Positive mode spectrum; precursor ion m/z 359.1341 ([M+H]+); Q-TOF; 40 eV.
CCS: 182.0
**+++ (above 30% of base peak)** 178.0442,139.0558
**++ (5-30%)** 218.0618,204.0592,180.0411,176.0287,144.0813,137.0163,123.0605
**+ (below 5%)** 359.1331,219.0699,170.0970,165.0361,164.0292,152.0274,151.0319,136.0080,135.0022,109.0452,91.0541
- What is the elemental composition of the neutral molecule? C18H19FN4OS
- What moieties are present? alcohol; tertiary amine; aniline nitrogen; benzene ring; piperazine; thiophene; pyrimidine
- Candidate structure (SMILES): OCc1ccc(F)c(CN2CCN(c3ncnc4sccc34)CC2)c1
